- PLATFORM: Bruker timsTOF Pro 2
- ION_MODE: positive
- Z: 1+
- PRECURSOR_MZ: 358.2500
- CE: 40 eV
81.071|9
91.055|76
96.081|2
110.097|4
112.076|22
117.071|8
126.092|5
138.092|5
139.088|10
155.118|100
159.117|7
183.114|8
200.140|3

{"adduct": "[M+H]+", "formula": "C21H31N3O2", "smiles": "NC(=O)CC1CCN(CC(=O)NC(c2ccccc2)C2CCCC2)CC1"}
